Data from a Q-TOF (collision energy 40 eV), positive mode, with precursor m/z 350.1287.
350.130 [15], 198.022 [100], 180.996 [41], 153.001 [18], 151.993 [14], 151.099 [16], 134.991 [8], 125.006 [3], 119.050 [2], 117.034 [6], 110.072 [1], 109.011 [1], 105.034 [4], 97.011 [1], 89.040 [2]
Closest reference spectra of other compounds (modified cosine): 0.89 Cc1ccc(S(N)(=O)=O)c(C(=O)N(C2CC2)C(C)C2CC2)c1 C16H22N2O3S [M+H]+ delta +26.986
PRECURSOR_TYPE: [M+H]+
Which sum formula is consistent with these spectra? C15H19N5O3S
What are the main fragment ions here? 198.022 C8H8NO3S+, 180.996 C8H5O3S+, 153.001 C7H5O2S+
What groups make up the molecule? amide, sulfonamide, benzene ring
In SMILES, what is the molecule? CCc1nnc2n1CCN(C(=O)c1ccc(C)c(S(N)(=O)=O)c1)C2
What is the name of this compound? 5-{3-ethyl-5H,6H,7H,8H-[1,2,4]triazolo[4,3-a]pyrazine-7-carbonyl}-2-methylbenzene-1-sulfonamide
